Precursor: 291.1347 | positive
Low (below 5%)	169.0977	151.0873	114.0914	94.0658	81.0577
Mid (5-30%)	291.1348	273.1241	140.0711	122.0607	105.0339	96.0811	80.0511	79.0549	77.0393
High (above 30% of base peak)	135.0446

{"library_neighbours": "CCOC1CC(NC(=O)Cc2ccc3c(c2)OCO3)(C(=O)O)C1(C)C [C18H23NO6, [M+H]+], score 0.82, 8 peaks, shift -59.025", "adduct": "[M+H]+", "candidate_formulas": "C12H19FN2O5 (-1.3 ppm), C8H15F5N6 (-1.4 ppm), C15H18N2O4 (+2.6 ppm), C13H23O5P (-3.1 ppm), C15H18F4O (-6.7 ppm); 29 CHNOPSFCl formulas within 10 ppm", "formula": "C15H18N2O4", "diagnostic_ions": "77.0393 = phenyl", "smiles": "O=C(NCc1cccc2c1OCO2)N1CC(O)(C2CC2)C1", "instrument": "Bruker timsTOF Pro 2", "collision_energy": "20/40/60 eV combined", "ccs": "167.9"}
